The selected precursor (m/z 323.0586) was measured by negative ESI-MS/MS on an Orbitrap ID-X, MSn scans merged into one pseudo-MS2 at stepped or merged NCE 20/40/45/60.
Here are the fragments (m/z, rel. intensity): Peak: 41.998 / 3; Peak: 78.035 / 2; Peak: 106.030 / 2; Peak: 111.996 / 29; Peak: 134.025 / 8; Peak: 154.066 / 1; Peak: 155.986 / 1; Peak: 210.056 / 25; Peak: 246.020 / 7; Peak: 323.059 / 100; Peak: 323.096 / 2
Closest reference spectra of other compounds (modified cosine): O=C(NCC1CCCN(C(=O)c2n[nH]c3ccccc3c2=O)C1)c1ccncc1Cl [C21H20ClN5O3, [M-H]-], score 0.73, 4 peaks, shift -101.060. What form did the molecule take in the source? [M-H]-. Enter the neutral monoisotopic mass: 324.0666. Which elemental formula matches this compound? C18H13ClN2O2. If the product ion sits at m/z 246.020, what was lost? C6H5. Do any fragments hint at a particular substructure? 41.998 = cyanate. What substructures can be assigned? amide, benzene ring, pyridine, aryl chloride. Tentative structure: c1ccccc1Oc1ccc(NC(=O)c2ccnc(Cl)c2)cc1.
